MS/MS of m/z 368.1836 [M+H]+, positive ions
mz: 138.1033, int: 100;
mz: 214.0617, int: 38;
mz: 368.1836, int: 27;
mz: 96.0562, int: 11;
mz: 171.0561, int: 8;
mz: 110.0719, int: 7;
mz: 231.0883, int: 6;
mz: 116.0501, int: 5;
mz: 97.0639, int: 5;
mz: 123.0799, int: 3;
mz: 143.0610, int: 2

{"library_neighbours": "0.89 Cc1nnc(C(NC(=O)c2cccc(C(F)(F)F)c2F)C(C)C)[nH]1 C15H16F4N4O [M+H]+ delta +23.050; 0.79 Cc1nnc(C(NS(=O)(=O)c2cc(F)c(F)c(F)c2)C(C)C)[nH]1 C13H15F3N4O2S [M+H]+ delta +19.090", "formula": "C18H21N7O2", "fragments": "231.0883 C11H11N4O2+; 214.0617 C11H8N3O2+; 171.0561 C10H7N2O+; 138.1033 C7H12N3+; 96.0562 C4H6N3+", "smiles": "Cc1nnc(C(NC(=O)c2cc(C(N)=O)n(-c3ccccc3)n2)C(C)C)[nH]1", "instrument": "Bruker timsTOF Pro 2", "collision_energy": "stepped 20/40/60 eV", "ccs": "197.3"}
